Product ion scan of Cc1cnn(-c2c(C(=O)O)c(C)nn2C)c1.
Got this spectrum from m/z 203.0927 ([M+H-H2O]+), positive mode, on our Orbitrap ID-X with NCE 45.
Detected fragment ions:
| m/z | rel. int. | ion |
|---|---|---|
| 42.0339 | 100 |  |
| 53.0387 | 28 |  |
| 69.0448 | 70 | C3H5N2+ |
| 71.0604 | 35 |  |
| 80.0496 | 54 | C5H6N+ |
| 81.0211 | 71 |  |
| 91.0543 | 21 |  |
| 93.0450 | 25 | C5H5N2+ |
| 95.0605 | 24 | C5H7N2+ |
| 107.0607 | 52 | C6H7N2+ |
| 131.0609 | 33 |  |
| 132.0686 | 36 |  |
| 133.0639 | 35 |  |
| 134.0718 | 33 |  |
| 148.0511 | 23 |  |
| 148.0875 | 60 |  |
| 175.0987 | 64 | C9H11N4+ |
| 176.0827 | 39 |  |
| 187.0622 | 21 | C9H7N4O+ |
| 203.0936 | 58 | C10H11N4O+ |
